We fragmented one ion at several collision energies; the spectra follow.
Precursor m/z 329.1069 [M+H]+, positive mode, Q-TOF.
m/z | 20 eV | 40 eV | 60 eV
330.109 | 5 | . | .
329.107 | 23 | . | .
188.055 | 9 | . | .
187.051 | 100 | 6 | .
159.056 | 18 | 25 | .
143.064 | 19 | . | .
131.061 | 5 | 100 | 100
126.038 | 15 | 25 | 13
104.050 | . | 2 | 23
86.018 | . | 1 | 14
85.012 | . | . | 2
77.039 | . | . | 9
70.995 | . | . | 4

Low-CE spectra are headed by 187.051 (C10H7N2O2+); high-CE spectra are headed by 131.061 (C8H7N2+).
{"fragments": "187.051 C10H7N2O2+, 159.056 C9H7N2O+, 143.064 C6H11N2S+, 131.061 C8H7N2+, 126.038 C6H8NS+", "formula": "C16H16N4O2S", "smiles": "Cc1nc(CNC(=O)Cn2c(=O)cnc3ccccc32)sc1C"}
